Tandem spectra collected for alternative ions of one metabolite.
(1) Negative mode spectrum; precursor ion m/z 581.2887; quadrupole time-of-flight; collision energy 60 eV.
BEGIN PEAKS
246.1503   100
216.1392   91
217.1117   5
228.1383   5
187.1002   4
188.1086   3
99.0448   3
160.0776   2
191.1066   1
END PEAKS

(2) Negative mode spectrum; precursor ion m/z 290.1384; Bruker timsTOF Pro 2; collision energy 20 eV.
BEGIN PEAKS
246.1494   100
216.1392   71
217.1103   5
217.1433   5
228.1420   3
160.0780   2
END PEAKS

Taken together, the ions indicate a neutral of 291.1480 from 581.2887 as [2M-H]-; 291.1457 from 290.1384 as [M-H]-.
From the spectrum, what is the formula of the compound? C16H21NO4
Exercise: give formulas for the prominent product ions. from the [M-H]- precursor, 246.1494 C15H20NO2-; 217.1103 C13H15NO2-; 216.1392 C14H18NO-
Annotation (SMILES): CCC(NC(=O)C1CCCOC1)(C(=O)O)c1ccccc1
Any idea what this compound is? 2-[(oxan-3-yl)formamido]-2-phenylbutanoic acid
